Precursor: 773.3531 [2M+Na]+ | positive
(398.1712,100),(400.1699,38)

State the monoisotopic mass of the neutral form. 375.1826
Which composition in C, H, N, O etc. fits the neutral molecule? C19H26ClN5O
Which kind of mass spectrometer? Bruker timsTOF Pro 2
Collision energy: 20/40/60 eV combined
CCS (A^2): 276.3
